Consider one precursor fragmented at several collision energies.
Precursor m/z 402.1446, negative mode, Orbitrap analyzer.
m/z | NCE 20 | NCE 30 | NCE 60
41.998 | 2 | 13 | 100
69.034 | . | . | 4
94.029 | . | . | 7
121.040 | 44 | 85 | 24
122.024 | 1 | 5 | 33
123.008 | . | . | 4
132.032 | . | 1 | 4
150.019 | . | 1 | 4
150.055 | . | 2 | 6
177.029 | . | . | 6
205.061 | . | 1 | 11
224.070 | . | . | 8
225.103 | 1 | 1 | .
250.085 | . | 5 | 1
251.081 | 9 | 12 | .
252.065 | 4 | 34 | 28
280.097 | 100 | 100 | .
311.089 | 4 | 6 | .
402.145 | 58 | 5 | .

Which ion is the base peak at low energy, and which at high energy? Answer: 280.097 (C17H14NO3-) and 41.998 (CNO-), respectively.
{"adduct": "[M-H]-", "fragments": "280.097 C17H14NO3-; 252.065 C15H10NO3-; 251.081 C15H11N2O2-; 205.061 C10H9N2O3-; 122.024 C6H4NO2-; 121.040 C6H5N2O-; 41.998 CNO-", "formula": "C23H21N3O4", "smiles": "O=C(NC(Cc1ccccc1)C(=O)Nc1ccc2c(c1)OCCO2)c1cccnc1"}
